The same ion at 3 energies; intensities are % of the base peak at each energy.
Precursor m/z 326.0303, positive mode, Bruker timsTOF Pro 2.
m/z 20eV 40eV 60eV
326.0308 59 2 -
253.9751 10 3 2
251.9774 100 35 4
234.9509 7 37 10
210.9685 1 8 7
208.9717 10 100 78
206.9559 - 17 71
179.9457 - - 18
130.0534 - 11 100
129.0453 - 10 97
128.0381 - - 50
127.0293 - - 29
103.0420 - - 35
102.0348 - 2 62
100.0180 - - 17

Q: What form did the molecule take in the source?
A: [M+H]+
Q: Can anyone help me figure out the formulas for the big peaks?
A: 251.9774 C9H7BrN3O+; 234.9509 C9H4BrN2O+; 129.0453 C8H5N2+; 127.0293 C8H3N2+; 102.0348 C4H5FNO+
Q: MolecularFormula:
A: C13H13BrFN3O
Q: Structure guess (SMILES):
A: c12nccnc1cc(C(=O)NC(C)(C)CF)cc2Br
